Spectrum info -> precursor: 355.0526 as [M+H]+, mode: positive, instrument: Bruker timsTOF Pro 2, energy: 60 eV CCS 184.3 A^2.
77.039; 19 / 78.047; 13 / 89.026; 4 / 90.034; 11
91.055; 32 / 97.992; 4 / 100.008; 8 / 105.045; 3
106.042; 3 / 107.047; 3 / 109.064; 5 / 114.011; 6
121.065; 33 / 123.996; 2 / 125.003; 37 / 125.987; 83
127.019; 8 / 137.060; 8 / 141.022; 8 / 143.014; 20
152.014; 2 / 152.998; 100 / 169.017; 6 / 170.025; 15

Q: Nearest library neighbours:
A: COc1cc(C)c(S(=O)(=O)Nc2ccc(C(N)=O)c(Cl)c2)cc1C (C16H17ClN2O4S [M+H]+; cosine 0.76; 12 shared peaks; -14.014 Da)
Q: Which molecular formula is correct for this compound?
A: C15H15ClN2O4S
Q: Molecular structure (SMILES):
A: COc1ccc(S(=O)(=O)Nc2ccc(C(N)=O)c(Cl)c2)c(C)c1
Q: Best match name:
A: 2-chloro-4-(4-methoxy-2-methylbenzenesulfonamido)benzamide
